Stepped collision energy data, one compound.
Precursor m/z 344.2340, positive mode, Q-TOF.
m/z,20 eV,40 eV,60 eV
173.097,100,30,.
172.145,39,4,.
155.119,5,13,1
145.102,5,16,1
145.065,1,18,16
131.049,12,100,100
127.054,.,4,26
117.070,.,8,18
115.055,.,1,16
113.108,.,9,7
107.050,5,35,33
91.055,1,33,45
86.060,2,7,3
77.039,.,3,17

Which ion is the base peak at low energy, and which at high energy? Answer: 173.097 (C12H13O+) and 131.049 (C9H7O+), respectively.
- Selected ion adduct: [M+H]+
- Major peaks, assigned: 173.097 C12H13O+, 172.145 C8H18N3O+, 155.119 C8H15N2O+, 145.102 C11H13+, 145.065 C10H9O+, 131.049 C9H7O+, 127.054 C10H7+, 117.070 C9H9+
- State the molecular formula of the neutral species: C20H29N3O2
- Can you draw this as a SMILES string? C1CCC12CC(NCCN1CCN(C(C)=O)CC1)c1ccccc1O2
- Which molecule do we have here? 1-{4-[2-({3,4-dihydrospiro[1-benzopyran-2,1'-cyclobutan]-4-yl}amino)ethyl]piperazin-1-yl}ethan-1-one
